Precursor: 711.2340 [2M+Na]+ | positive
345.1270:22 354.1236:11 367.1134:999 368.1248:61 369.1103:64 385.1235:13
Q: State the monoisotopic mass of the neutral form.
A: 344.1228
Q: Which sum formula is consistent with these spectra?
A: C15H24N2O3S2
Q: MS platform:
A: Bruker timsTOF Pro 2
Q: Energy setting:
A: 40 eV
Q: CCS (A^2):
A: 249.9
